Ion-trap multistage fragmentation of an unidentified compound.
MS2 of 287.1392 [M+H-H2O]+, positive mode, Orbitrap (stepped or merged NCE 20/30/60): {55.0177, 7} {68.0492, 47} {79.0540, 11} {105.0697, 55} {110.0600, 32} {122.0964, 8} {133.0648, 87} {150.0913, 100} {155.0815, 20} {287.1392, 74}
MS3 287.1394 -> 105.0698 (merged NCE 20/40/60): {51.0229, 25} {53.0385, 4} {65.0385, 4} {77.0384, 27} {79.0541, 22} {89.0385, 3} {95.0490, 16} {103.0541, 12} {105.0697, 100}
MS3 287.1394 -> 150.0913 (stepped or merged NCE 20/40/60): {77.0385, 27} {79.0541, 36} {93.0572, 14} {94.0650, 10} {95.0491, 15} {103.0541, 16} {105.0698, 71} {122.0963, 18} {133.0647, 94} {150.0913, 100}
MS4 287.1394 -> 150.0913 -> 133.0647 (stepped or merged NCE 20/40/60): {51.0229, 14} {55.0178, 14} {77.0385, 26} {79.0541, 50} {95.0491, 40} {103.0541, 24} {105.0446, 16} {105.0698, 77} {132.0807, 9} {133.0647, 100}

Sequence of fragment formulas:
C16H19N2O3+ -(C8H10N2O3)-> C8H9+
C16H19N2O3+ -(C7H7NO2)-> C9H12NO+ -(H3N)-> C9H9O+
1. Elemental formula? C16H20N2O4
2. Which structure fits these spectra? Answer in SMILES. Cc1noc(C)c1CC(=O)NCC1(O)CCCc2occc21
